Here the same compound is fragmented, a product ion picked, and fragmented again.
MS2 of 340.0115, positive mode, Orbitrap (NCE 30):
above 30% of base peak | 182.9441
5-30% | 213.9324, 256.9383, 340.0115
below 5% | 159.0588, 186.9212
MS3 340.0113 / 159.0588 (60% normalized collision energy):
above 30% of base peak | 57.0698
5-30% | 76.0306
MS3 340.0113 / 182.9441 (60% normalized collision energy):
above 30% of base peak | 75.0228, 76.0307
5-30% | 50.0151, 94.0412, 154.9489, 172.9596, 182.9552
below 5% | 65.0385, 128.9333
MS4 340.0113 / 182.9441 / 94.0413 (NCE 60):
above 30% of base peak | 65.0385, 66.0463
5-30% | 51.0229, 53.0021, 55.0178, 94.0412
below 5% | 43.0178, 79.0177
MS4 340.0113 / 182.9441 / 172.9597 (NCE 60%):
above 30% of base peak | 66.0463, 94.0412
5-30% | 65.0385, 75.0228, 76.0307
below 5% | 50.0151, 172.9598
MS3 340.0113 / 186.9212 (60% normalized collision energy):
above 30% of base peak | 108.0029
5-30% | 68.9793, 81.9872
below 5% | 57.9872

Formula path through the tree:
C13H15BrN3OS+, minus C6H11N3S gives C7H4BrO+
Adduct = [M+H]+
Formula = C13H14BrN3OS
Smiles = CC(C)(C)c1nsc(NC(=O)c2ccccc2Br)n1
